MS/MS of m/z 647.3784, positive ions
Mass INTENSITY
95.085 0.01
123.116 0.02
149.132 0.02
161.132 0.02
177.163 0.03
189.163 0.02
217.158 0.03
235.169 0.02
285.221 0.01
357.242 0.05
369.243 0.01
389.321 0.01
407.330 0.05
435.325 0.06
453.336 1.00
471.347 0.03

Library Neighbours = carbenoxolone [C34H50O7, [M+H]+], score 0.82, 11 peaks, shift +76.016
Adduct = [M+H]+
Formula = C36H54O10
Smiles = CC1(C(=O)O)CCC2(C)CCC3(C)C(=CC(=O)C4C5(C)CCC(OC6OC(C(=O)O)C(O)C(O)C6O)C(C)(C)C5CCC43C)C2C1
Name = Monoglucuronylglycyrrhetinic acid
Reported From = Glycyrrhiza uralensis, Glycyrrhiza inflata, Glycyrrhiza glabra
Instrument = Orbitrap ID-X
Collision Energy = 30% (normalized)
